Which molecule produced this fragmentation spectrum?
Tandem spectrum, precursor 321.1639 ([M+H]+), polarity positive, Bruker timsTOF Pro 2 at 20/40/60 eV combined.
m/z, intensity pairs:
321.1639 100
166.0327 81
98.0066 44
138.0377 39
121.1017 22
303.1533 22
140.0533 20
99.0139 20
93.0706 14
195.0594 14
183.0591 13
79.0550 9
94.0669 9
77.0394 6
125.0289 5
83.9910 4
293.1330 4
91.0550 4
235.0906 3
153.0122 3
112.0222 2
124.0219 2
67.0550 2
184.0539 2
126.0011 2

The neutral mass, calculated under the [M+H]+ assumption, is 321.1639 - 1.0073 = 320.1566 Da.
Candidates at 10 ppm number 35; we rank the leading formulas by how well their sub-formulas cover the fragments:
C17H24N2O2S +2.4 ppm, 88%
C10H21FN8OS +7.2 ppm, 84%
C14H25FN2O3S -1.2 ppm, 55%
C17H24N2O2S is favoured by the fragmentation data (+2.4 ppm; RDBE 7).
Identify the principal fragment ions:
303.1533 C17H23N2OS+, loss of water (H2O)
166.0327 C8H8NOS+, loss of C9H17NO
140.0533 C7H10NS+, loss of C10H15NO2
138.0377 C7H8NS+, loss of C10H17NO2
121.1017 C9H13+, loss of C8H12N2O2S
99.0139 C4H5NS+, loss of C13H20NO2
98.0066 C4H4NS+, loss of C13H21NO2
Structural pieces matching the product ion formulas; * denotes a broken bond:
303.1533 *C(CCNC(=O)c1cnc(CC2CC2)s1)CCC1(*)CCC1
166.0327 *C(=O)c1cnc(CC2CC2)s1
140.0533 *c1cnc(CC2CC2)s1
138.0377 *c1cnc(CC2CC2)s1
Identified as O=C(NCCC1CCC2(CCC2)O1)c1cnc(CC2CC2)s1 (molecular formula C17H24N2O2S).
